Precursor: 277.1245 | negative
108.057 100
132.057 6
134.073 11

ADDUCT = [M-H]-
NEUTRAL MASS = 278.1314
CANDIDATE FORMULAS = C12H18N6S (+1.5 ppm), C9H16F2N6O2 (+5.4 ppm), C14H19ClN4 (+7.0 ppm); 20 CHNOPSFCl formulas within 10 ppm
FORMULA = C12H18N6S
FRAGMENTS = 134.073 C7H8N3-; 132.057 C7H6N3-; 108.057 C5H6N3-
SMILES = CCc1nsc(NCCc2nnc3n2CCCC3)n1
NAME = 3-ethyl-N-(2-{5H,6H,7H,8H-[1,2,4]triazolo[4,3-a]pyridin-3-yl}ethyl)-1,2,4-thiadiazol-5-amine
INSTRUMENT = Bruker timsTOF Pro 2
COLLISION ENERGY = 60 eV
CCS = 167.1
